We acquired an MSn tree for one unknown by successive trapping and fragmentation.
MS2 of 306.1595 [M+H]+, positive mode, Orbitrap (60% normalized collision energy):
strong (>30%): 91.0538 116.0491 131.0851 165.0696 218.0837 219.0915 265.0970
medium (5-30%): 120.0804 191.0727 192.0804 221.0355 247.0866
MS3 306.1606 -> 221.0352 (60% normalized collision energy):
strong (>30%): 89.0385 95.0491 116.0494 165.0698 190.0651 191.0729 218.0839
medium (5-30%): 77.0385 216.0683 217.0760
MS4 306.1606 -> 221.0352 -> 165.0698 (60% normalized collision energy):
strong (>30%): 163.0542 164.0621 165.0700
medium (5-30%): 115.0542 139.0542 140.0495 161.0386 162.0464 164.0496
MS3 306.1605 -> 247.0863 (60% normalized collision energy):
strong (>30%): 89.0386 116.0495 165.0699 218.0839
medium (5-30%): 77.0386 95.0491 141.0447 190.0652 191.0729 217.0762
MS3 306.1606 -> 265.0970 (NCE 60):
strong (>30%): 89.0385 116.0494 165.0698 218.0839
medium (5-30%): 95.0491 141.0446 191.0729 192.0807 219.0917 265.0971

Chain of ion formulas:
C19H20N3O+ -(C3H9N)-> C16H11N2O+
Question: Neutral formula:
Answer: C19H19N3O
Question: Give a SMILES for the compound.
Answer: CCN(C)C(=O)c1cc(-c2ccccc2)n(-c2ccccc2)n1
